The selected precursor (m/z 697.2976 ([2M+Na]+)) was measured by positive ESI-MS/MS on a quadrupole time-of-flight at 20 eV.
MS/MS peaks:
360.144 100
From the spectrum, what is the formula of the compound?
C18H19N5O2
